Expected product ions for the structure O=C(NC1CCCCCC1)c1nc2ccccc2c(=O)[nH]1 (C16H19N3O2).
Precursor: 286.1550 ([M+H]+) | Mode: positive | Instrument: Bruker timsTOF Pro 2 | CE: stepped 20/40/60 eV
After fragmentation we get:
145.040 100 [C8H5N2O+]
190.062 79 [C9H8N3O2+]
286.156 60 [C16H20N3O2+]
90.034 11
173.035 9 [C9H5N2O2+]
117.045 8 [C7H5N2+]
97.102 3 [C7H13+]
163.051 2
Collision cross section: 172.3
